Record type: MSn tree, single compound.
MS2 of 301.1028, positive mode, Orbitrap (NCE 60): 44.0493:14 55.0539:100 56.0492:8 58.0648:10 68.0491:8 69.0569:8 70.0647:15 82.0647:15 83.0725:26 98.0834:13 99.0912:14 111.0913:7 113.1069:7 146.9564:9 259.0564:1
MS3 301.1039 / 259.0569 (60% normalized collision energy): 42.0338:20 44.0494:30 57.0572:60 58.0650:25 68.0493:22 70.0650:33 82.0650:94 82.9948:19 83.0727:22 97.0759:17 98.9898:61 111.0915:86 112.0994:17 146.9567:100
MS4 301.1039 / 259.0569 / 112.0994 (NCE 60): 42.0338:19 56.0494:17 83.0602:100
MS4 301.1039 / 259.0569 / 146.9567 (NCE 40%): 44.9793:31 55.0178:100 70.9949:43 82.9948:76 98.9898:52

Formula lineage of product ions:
C13H21N2O2S2+, minus C3H6 gives C10H15N2O2S2+, minus C4H3O2S2 gives C6H12N2+
C13H21N2O2S2+, minus C3H6 gives C10H15N2O2S2+, minus C6H12N2 gives C4H3O2S2+
The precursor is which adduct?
[M+H]+
Formula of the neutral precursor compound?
C13H20N2O2S2
Tentative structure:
O=S(=O)(c1cccs1)N1CCCN(C2CCC2)CC1
